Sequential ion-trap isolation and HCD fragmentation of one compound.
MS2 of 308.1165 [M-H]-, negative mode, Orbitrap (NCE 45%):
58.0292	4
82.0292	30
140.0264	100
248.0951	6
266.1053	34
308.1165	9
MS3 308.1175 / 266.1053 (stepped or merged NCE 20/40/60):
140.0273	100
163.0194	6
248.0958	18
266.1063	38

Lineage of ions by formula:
C15H19ClN3O2-, minus C2H2O gives C13H17ClN3O-
Formula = C15H20ClN3O2
Smiles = CC(=O)N1CCN(CC(=O)Nc2cc(Cl)ccc2C)CC1
Name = 2-(4-acetylpiperazin-1-yl)-N-(5-chloro-2-methylphenyl)acetamide
